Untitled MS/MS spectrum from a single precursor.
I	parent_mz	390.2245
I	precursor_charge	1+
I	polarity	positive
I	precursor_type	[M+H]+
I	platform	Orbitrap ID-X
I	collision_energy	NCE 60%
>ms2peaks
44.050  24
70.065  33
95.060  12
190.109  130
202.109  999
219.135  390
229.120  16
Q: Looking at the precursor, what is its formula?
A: C18H28N7O3+
Q: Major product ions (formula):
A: 219.135 C10H15N6+; 202.109 C10H12N5+; 190.109 C9H12N5+; 70.065 C4H8N+
Q: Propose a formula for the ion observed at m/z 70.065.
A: C4H8N+
Q: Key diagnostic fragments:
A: 70.065 = pyrrolinium (proline/pyrrolidine immonium)
Q: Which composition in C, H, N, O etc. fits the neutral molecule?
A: C18H27N7O3
Q: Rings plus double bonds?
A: 9
Q: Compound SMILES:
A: CC(NC(=O)OC(C)(C)C)C(=O)NCc1nnc2ccc(N3CCCC3)nn12
